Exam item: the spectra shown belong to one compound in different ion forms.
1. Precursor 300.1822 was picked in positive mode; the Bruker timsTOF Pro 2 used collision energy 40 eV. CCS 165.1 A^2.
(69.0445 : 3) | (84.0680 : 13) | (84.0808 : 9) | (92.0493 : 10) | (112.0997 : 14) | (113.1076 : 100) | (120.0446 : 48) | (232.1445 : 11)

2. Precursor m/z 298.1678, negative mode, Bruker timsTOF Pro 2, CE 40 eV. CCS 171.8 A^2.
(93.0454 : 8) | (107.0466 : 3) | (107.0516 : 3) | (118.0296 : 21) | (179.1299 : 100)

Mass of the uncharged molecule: 299.1749 from 300.1822 as [M+H]+; 299.1751 from 298.1678 as [M-H]-.
Question: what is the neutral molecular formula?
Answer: C16H21N5O
Question: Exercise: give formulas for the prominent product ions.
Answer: from the [M-H]- precursor, 179.1299 C9H15N4-, 118.0296 C7H4NO-, 93.0454 C5H5N2-
Question: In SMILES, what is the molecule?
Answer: C1C(c2ncc[nH]2)N(CC)CCN1C(=O)Cc1ccncc1
